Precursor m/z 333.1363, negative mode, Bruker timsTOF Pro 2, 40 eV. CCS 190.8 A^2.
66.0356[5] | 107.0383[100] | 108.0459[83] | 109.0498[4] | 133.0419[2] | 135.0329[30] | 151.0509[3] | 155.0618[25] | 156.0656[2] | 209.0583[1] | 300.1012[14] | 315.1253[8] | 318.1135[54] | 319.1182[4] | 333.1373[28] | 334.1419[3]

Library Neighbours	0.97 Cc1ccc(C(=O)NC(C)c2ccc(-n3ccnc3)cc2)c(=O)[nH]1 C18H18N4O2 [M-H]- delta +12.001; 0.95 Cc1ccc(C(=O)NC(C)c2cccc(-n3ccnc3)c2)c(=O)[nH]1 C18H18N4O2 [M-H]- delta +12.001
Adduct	[M-H]-
Formula	C19H18N4O2
Smiles	Cc1ccc(C(=O)NC(C)c2ccc(-c3cncnc3)cc2)c(=O)[nH]1
